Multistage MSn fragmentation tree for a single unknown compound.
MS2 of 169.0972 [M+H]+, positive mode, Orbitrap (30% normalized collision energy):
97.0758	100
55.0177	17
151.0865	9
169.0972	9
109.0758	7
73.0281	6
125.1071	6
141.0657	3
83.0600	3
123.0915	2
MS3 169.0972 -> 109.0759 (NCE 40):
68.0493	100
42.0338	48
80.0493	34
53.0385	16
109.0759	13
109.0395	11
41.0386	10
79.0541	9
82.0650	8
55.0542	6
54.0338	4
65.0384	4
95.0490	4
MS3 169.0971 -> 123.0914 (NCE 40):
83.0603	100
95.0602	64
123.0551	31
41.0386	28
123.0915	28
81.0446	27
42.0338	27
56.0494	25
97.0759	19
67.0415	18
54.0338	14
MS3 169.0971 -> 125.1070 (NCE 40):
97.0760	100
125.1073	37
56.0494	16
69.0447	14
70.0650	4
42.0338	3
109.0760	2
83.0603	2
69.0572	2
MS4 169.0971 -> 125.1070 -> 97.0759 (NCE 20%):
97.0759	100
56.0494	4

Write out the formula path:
C8H13N2O2+ -(C2H4O2)-> C6H9N2+
C8H13N2O2+ -(CH2O2)-> C7H11N2+
C8H13N2O2+ -(CO2)-> C7H13N2+ -(C2H4)-> C5H9N2+
Q: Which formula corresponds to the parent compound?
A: C8H12N2O2
Q: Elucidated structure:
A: Cc1cc(C)n(CCC(=O)O)n1
Q: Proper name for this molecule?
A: 3-(3,5-dimethyl-1H-pyrazol-1-yl)propanoic acid
